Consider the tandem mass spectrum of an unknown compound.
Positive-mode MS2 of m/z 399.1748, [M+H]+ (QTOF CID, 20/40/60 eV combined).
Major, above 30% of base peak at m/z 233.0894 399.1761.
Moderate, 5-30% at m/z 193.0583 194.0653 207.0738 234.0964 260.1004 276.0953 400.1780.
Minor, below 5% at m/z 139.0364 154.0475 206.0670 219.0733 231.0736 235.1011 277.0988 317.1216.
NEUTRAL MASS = 398.1667
PRECURSOR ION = C20H21F2N6O+
FRAGMENTS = 276.0953 C14H12F2N3O+, 233.0894 C13H11F2N2+, 193.0583 C10H7F2N2+
FORMULA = C20H20F2N6O
RDBE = 13
GROUPS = amide, benzene ring, imidazole, aryl fluoride
SMILES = O=C(NC1CCc2nc(-c3ccc(F)cc3F)cn2C1)c1cn(C2CCC2)nn1
